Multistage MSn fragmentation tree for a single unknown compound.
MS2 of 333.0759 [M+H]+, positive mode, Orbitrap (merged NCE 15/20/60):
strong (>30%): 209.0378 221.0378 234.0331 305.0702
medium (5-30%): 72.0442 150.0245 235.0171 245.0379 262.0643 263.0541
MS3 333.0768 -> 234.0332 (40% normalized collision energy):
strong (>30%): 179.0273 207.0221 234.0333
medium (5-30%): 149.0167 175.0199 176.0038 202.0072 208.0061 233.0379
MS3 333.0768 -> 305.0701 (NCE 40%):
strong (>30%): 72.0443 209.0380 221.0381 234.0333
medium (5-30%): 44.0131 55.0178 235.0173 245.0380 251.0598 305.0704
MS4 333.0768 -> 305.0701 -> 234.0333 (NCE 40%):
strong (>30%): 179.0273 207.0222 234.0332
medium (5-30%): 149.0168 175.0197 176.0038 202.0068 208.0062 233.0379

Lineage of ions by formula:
C13H13N6O3S+ -(N2)-> C13H13N4O3S+
- Elemental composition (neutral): C13H12N6O3S
- Best-matching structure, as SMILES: COC(=O)c1ccc2nc(NC(=O)CCn3cnnn3)sc2c1
